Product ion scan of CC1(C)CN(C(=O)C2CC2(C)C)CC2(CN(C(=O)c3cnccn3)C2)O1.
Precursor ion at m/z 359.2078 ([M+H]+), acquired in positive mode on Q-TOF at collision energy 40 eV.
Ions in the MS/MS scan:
- s (above 30% of base peak): 97.0651, 140.1076
- m (5-30%): 69.0699, 79.0289, 84.0809, 107.0243, 122.0969, 136.0512, 174.0659
- w (below 5%): 72.0806, 79.0540, 110.0974, 162.0674, 192.0768, 245.1401, 263.1495
